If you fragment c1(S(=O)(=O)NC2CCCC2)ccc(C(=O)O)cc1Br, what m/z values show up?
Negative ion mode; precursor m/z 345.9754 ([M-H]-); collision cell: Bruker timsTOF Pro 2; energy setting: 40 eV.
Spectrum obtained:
mz,intensity,formula
63.962,3,O2S-
78.919,100,Br-
82.065,2,C5H8N-
148.045,8,C5H10NO2S-
233.925,10,C6H5BrNO2S-
301.987,25,C11H13BrNO2S-
Collision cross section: 170.6
